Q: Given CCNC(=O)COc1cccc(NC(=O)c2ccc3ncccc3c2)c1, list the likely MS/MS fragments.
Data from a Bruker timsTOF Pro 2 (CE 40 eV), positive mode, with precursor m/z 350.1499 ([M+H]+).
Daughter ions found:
intense, > 30 %: 156.0451 | moderate, 5–30 %: 128.0502, 236.0949, 265.0980, 332.1408 | faint, ≤ 5 %: 130.0657, 235.0876, 247.0870, 277.0987
Collision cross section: 177.2
